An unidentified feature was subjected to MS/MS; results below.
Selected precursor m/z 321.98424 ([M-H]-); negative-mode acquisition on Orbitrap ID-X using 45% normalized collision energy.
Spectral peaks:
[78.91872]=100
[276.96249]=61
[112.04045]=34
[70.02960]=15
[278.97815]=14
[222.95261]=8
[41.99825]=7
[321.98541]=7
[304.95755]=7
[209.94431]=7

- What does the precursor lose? CH3NO (formamide (or NH3 + CO)) to 276.96249
- What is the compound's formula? C12H10BrN3O3
- Annotated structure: O=C1CCC(N2Cc3cc(Br)cnc3C2=O)C(=O)N1
- Identified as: 3-(3-bromo-7-oxo-5,7-dihydro-6H-pyrrolo[3,4-b]pyridin-6-yl)piperidine-2,6-dione
